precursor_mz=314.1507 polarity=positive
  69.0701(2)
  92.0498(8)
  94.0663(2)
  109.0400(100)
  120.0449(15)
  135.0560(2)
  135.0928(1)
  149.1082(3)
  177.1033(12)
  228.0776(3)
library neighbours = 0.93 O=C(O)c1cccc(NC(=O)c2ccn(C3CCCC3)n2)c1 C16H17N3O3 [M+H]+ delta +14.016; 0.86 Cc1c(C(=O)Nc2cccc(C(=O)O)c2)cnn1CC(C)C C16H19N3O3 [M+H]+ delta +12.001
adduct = [M+H]+
formula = C17H19N3O3
fragments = 177.1033 C10H13N2O+; 120.0449 C7H6NO+; 109.0400 C5H5N2O+
groups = carboxylic acid, amide, benzene ring, pyrazole
smiles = Cc1cc(C(=O)Nc2cccc(C(=O)O)c2)nn1C(C)C1CC1
instrument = Bruker timsTOF Pro 2
collision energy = 40 eV
ccs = 181.4
